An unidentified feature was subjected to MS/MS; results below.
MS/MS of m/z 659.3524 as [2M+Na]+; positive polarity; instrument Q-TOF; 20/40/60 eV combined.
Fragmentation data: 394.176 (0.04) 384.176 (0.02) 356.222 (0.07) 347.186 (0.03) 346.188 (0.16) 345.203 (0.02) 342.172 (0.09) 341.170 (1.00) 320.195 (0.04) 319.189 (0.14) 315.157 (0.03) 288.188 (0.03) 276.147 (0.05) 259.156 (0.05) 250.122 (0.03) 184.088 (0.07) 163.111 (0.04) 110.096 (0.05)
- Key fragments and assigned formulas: 341.170 C15H22N6NaO2+
- Which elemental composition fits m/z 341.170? C15H22N6NaO2+
- From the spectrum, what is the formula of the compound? C15H22N6O2
- Can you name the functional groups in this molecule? amide, tertiary amine, pyrrolidine, imidazole, pyrazole
- Structure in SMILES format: CN1CC(NC(=O)COc2cnn(C)c2)C(c2cncn2C)C1
